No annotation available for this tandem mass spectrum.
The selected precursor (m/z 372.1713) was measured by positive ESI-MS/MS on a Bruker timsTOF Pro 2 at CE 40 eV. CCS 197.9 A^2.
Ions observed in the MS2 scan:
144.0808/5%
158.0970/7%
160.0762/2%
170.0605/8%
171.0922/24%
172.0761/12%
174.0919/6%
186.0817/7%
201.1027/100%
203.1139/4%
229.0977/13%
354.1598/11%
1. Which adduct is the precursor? [M+H]+
2. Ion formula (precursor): C23H22N3O2+
3. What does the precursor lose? H2O (water) to 354.1598
4. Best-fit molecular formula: C23H21N3O2
5. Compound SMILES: CC(C)c1ccc2nc(CC(=O)Nc3cccc4ccccc34)[nH]c(=O)c2c1
